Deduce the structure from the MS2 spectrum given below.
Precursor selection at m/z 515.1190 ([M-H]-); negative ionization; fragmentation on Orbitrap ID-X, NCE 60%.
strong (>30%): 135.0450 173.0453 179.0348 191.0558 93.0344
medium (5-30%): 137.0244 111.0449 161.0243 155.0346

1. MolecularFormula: C25H24O12
2. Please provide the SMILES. O=C(C=Cc1ccc(O)c(O)c1)OC1CC(O)(C(=O)O)CC(O)C1OC(=O)C=Cc1ccc(O)c(O)c1
3. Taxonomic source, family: Asteraceae
